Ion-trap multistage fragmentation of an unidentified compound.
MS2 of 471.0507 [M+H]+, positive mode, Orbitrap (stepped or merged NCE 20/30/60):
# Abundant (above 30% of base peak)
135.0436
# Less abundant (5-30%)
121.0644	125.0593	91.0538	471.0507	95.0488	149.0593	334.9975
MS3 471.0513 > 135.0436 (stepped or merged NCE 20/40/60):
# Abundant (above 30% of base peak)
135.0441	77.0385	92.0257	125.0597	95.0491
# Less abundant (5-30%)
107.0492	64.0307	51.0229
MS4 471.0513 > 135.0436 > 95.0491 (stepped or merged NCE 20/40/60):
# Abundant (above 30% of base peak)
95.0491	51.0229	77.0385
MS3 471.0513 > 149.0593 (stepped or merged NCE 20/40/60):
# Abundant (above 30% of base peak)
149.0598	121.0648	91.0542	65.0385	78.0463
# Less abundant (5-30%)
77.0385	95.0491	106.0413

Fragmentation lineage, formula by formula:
C22H19N2O4S3+ -(C14H12N2O2S3)-> C8H7O2+ -(C2O)-> C6H7O+
C22H19N2O4S3+ -(C13H10N2O2S3)-> C9H9O2+
Top-ranked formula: C22H18N2O4S3. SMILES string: COc1cccc(C(=O)CSc2nsc(SCC(=O)c3cccc(OC)c3)c2C#N)c1.
